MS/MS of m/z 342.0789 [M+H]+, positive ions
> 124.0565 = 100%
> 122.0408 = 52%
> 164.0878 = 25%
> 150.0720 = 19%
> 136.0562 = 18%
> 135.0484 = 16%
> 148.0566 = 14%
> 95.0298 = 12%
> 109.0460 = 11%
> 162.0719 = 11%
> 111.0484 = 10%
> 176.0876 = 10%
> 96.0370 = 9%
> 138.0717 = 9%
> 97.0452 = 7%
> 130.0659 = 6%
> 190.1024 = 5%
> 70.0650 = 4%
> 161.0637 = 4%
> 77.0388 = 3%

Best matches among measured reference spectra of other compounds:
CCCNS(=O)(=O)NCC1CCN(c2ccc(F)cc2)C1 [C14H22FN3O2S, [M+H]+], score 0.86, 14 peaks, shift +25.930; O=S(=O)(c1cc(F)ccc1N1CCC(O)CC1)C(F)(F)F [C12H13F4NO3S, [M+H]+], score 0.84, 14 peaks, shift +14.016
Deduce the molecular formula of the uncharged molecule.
C13H15F4NO3S
Best-matching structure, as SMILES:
O=S(=O)(c1cc(F)ccc1N1CCCC(CO)C1)C(F)(F)F
MS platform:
Bruker timsTOF Pro 2
CE:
60 eV
CCS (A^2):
162.3
